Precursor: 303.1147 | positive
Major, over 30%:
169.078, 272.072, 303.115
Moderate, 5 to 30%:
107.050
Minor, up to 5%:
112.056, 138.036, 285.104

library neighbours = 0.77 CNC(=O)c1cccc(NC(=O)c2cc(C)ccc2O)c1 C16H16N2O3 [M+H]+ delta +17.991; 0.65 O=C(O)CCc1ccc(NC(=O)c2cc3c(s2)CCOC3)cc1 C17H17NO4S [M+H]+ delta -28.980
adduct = [M+H]+
candidate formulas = C13H16F2N2O4 (-1.3 ppm), C16H15FN2O3 (+2.5 ppm), C12H14N8S (+4.0 ppm), C19H14N2O2 (+6.3 ppm); 50 CHNOPSFCl formulas within 10 ppm
formula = C16H15FN2O3
precursor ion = C16H16FN2O3+
fragments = 272.072 C15H11FNO3+; 169.078 C8H10FN2O+; 107.050 C7H7O+
groups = amide, phenol, benzene ring, aryl fluoride
smiles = CNC(=O)c1cc(NC(=O)Cc2cccc(O)c2)ccc1F
instrument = Bruker timsTOF Pro 2
collision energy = 20 eV
ccs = 174.9
